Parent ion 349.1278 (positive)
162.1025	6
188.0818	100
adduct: [M+H]+
formula: C17H15F3N4O
fragments: 188.0818 C10H10N3O+, 162.1025 C9H12N3+
smiles: Cc1nc2cc(NC(=O)Nc3cccc(C(F)(F)F)c3)ccc2n1C
name: N-(1,2-dimethyl-1H-benzimidazol-5-yl)-N'-[3-(trifluoromethyl)phenyl]urea
instrument: Orbitrap ID-X
collision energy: 45% (normalized)
